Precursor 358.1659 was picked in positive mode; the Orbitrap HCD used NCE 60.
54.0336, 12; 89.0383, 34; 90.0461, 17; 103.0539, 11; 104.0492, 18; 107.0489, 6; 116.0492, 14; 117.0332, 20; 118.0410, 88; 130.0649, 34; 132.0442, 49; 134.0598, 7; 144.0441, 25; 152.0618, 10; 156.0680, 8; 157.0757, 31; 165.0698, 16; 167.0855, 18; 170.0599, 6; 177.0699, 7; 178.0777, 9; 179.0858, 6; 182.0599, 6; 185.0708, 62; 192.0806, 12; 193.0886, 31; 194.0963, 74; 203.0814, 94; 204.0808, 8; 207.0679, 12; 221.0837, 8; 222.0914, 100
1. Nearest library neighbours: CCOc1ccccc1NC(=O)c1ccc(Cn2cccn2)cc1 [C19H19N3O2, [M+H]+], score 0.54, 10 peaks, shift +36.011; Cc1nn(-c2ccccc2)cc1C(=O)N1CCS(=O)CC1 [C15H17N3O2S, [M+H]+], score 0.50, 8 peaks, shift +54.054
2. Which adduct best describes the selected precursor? [M+H]+
3. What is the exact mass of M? 357.1590
4. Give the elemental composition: C21H19N5O
5. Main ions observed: 222.0914 C15H12NO+; 194.0963 C14H12N+; 193.0886 C14H11N+; 185.0708 C11H9N2O+; 157.0757 C10H9N2+; 132.0442 C8H6NO+; 117.0332 C8H5O+; 89.0383 C7H5+
6. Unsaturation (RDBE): 15
7. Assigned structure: O=C(Nc1ccc(Cn2ccnc2)cc1)c1cccc(Cn2ccnc2)c1
